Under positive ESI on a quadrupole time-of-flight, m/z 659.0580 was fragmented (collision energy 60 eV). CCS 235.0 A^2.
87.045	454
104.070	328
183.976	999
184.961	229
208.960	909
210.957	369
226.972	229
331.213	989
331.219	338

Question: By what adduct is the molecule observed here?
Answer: [2M+H]+
Question: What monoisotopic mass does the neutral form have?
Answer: 329.0263
Question: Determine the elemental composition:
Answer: C13H16BrNO4
Question: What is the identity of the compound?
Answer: 3-(3-bromophenyl)-3-(3-methoxypropanamido)propanoic acid
Question: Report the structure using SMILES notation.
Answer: COCCC(=O)NC(CC(=O)O)c1cccc(Br)c1
